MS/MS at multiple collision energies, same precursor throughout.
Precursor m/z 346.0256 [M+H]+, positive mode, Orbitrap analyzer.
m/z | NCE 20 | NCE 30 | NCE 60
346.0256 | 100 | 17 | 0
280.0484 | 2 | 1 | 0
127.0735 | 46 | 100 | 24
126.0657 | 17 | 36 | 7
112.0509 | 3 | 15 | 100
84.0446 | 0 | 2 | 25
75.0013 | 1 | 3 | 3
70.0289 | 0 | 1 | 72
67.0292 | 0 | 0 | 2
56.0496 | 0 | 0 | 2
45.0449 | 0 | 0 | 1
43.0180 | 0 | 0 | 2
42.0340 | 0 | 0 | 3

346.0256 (C12H13ClN3O5S+) is most intense at low collision energy but is overtaken by 112.0509 (C4H6N3O+) at high collision energy.
1. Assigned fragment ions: 127.0735 C5H9N3O+; 126.0657 C5H8N3O+; 112.0509 C4H6N3O+
2. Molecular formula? C12H12ClN3O5S
3. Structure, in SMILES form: COc1cc(NS(=O)(=O)c2ccc(C(=O)O)c(Cl)c2)nn1C
4. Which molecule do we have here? 2-chloro-4-[(5-methoxy-1-methyl-1H-pyrazol-3-yl)sulfamoyl]benzoic acid
